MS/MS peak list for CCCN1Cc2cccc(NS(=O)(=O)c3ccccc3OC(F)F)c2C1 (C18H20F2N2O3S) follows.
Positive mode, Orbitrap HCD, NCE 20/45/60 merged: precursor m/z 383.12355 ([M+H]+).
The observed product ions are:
strong (>30%): 133.07619 [C8H9N2+] 176.13087 [C11H16N2+]
medium (5-30%): 119.07309 [C8H9N+] 383.12308 [C18H21F2N2O3S+]
weak (<5%): 91.05423 [C7H7+] 106.06542 [C7H8N+] 118.06535 [C8H8N+] 147.09184 [C9H11N2+] 158.07118
